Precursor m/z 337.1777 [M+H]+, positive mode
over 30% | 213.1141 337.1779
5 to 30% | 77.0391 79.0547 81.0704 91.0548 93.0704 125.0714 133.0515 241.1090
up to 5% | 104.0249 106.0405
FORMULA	C18H20N6O
FRAGMENTS	213.1141 C12H13N4+, 133.0515 C6H5N4+, 125.0714 C6H9N2O+
SMILES	C12(c3nc(CC4CC4)no3)CCCC1CN(c1cnc(C#N)cn1)C2
INSTRUMENT	Bruker timsTOF Pro 2
COLLISION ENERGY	20/40/60 eV combined
CCS	182.8
